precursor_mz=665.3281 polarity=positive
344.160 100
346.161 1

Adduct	[2M+Na]+
Neutral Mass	321.1689
Formula	C16H23N3O4
Instrument	Bruker timsTOF Pro 2
Collision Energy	40 eV
Ccs	244.8
